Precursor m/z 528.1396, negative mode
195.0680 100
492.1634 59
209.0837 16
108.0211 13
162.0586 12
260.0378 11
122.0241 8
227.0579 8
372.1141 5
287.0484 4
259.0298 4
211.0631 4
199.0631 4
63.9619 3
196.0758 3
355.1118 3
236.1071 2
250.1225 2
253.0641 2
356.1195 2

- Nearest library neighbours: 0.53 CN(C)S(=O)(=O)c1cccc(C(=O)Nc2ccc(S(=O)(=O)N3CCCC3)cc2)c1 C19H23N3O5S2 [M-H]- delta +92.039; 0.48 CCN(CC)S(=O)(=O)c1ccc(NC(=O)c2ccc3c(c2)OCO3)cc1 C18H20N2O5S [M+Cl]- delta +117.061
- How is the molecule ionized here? [M+Cl]-
- Uncharged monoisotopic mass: 493.1705
- Write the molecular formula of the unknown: C23H31N3O5S2
- Determine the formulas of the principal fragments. 492.1634 C23H30N3O5S2-
- Neutral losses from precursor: ClH (hydrogen chloride) to 492.1634
- RDBE: 10
- What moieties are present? amide; sulfonamide; benzene ring; piperidine
- Can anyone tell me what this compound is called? N-{4-[(diethylamino)sulfonyl]phenyl}-3-[(4-methyl-1-piperidinyl)sulfonyl]benzamide
- Output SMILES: CCN(CC)S(=O)(=O)c1ccc(NC(=O)c2cccc(S(=O)(=O)N3CCC(C)CC3)c2)cc1
- MS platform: Orbitrap ID-X
- Collision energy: stepped or merged NCE 15/20/60
